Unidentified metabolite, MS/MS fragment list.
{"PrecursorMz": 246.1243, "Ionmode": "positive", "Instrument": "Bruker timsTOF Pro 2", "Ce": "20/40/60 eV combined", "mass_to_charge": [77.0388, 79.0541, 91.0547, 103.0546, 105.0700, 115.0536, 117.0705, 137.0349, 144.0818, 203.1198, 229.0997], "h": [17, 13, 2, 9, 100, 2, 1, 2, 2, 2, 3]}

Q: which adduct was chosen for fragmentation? [M+H]+
Empirical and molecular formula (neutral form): C13H15N3O2
Annotation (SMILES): Cc1ccc(CNC(=O)Nc2cc(C)on2)cc1
